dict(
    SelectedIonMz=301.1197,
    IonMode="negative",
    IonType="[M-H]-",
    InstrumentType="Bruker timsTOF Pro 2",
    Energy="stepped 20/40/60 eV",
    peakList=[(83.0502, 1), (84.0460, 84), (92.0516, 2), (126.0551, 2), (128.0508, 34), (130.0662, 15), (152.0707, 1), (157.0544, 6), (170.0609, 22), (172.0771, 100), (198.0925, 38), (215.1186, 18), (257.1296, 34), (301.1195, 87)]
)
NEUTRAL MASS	302.1267
PRECURSOR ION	C16H17N2O4-
FRAGMENTS	257.1296 C15H17N2O2-; 198.0925 C13H12NO-; 172.0771 C11H10NO-; 128.0508 C9H6N-; 84.0460 C4H6NO-
NEUTRAL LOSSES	CO2 (carbon dioxide) to 257.1296
FORMULA	C16H18N2O4
RDBE	9
GROUPS	carboxylic acid, amide, benzene ring
SMILES	c1ccc2c(c1)C(NC(=O)C1(C(=O)O)CC1)CCN2C(C)=O
